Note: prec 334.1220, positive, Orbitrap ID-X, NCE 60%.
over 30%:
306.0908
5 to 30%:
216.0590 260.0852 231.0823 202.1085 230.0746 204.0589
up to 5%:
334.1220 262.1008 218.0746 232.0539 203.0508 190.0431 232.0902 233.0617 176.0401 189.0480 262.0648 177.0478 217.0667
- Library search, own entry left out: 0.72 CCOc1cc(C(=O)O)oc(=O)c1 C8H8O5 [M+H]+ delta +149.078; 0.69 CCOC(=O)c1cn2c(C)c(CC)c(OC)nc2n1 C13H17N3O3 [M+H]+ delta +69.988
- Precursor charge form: [M+H]+
- Mass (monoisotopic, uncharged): 333.1147
- Assigned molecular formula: C16H19N3O3S
- Assign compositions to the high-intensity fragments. 306.0908 C14H16N3O3S+, 260.0852 C13H14N3OS+, 230.0746 C12H12N3S+, 216.0590 C11H10N3S+, 204.0589 C10H10N3S+
- What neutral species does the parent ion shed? C2H4 (ethylene) to 306.0908
- Rings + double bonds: 9
- Substructures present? ester; morpholine; thiophene; pyrimidine
- What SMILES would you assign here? CCOC(=O)C1CCc2sc3ncnc(N4CCOCC4)c3c21
